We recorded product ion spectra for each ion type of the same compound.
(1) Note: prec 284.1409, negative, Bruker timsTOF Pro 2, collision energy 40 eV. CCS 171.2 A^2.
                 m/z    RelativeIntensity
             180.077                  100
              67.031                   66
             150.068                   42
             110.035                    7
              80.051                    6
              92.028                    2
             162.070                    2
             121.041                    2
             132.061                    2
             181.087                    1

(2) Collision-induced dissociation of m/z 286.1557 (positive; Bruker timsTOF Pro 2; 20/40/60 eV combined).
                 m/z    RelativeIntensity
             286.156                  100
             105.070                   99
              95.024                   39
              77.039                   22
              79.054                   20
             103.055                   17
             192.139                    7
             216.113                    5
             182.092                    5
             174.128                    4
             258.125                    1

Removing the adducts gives 285.1482 from 284.1409 as [M-H]-, 285.1484 from 286.1557 as [M+H]+.
- Write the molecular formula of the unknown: C16H19N3O2
- Key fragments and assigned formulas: from the [M-H]- precursor, 180.077 C8H10N3O2-; 150.068 C7H8N3O-; 110.035 C4H4N3O-; 80.051 C5H6N-; 67.031 C3H3N2-
- Give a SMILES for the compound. C(CN(C(=O)c1cc[nH]n1)C1CCOC1)c1ccccc1
